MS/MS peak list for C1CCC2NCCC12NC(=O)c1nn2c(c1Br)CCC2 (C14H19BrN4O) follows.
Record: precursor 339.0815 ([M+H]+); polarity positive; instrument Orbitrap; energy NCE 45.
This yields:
81.069	11
82.065	5
93.069	4
110.096	100
212.966	45
229.992	10
339.081	5
